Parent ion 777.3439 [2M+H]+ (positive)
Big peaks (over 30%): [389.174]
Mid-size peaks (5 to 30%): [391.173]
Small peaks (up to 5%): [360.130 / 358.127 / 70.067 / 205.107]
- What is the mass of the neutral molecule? 388.1666
- Predicted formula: C20H25ClN4O2
- Annotated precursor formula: C40H51Cl2N8O4+
- SMILES: CN1C(=O)CC(C(=O)NCC(C)(C)c2cccc(Cl)c2)C1c1nccn1C
- Instrument: Bruker timsTOF Pro 2
- Which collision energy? 20/40/60 eV combined
- Collision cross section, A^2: 260.6
